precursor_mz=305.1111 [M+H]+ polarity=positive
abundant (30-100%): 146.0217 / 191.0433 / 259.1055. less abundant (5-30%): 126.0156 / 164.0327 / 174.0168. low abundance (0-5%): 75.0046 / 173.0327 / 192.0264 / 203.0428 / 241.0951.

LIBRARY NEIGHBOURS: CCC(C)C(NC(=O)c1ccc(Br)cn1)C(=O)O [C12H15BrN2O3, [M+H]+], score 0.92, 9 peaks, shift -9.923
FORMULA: C13H15F3N2O3
GROUPS: carboxylic acid, amide, pyridine, trifluoromethyl
SMILES: CCC(C)C(NC(=O)c1ccc(C(F)(F)F)cn1)C(=O)O
INSTRUMENT: Bruker timsTOF Pro 2
COLLISION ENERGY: 20/40/60 eV combined
CCS: 167.2
